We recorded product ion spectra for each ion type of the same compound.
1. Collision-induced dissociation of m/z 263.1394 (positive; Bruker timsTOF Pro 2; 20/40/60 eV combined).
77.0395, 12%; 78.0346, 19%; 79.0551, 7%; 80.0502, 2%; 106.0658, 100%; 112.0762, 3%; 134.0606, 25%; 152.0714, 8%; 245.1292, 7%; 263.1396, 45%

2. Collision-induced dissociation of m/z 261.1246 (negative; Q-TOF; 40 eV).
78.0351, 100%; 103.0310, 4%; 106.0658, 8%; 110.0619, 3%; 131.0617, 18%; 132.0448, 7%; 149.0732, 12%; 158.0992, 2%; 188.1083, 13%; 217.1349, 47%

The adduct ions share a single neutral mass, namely 262.1321 from 263.1394 as [M+H]+, 262.1319 from 261.1246 as [M-H]-.
1. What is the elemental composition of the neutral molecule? C14H18N2O3
2. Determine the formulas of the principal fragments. from the [M-H]- precursor, 217.1349 C13H17N2O-, 188.1083 C12H14NO-, 149.0732 C8H9N2O-, 131.0617 C8H7N2-, 78.0351 C5H4N-
3. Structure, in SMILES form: CCc1cccnc1C(=O)N1CC(C)C(C(=O)O)C1
4. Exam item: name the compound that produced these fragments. rac-(3R,4R)-1-(3-ethylpyridine-2-carbonyl)-4-methylpyrrolidine-3-carboxylic acid
